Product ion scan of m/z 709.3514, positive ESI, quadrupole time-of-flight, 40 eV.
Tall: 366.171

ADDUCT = [2M+Na]+
FORMULA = C18H22FN5O
FRAGMENTS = 366.171 C18H22FN5NaO+
